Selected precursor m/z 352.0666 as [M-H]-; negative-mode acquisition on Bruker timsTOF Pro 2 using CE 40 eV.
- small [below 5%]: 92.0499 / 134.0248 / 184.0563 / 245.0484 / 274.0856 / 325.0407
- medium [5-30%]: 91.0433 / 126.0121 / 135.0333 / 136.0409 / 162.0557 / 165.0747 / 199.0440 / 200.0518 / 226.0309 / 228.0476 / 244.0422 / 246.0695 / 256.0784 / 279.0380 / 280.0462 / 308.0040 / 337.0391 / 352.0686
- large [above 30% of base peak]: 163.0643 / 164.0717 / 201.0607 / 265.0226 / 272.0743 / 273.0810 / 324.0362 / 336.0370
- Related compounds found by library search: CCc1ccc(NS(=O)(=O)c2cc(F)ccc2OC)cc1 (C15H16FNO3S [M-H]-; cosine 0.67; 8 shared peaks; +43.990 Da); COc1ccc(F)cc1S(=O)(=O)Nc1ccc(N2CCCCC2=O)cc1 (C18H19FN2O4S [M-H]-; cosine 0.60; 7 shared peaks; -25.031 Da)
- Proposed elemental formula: C16H16FNO5S
- Can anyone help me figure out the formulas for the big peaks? 336.0370 C15H11FNO5S-, 324.0362 C14H11FNO5S-, 265.0226 C12H8FNO3S-, 164.0717 C9H10NO2-, 163.0643 C9H9NO2-
- What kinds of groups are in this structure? ester, methoxy, aniline nitrogen, sulfonamide, benzene ring, aryl fluoride
- Resolved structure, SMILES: CCOC(=O)c1ccc(NS(=O)(=O)c2cc(F)ccc2OC)cc1
- Identify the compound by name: ethyl 4-(5-fluoro-2-methoxybenzenesulfonamido)benzoate
